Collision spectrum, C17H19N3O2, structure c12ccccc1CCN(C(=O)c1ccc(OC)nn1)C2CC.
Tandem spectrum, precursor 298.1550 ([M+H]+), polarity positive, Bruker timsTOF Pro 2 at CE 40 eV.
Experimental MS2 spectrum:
#1 (91.0545) 47
#2 (103.0541) 8
#3 (105.0702) 52
#4 (109.0399) 26
#5 (115.0547) 21
#6 (117.0703) 100
#7 (128.0631) 10
#8 (129.0699) 11
#9 (130.0778) 35
#10 (137.0354) 22
#11 (143.0860) 12
#12 (145.1016) 35
Ion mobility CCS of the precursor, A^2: 170.3
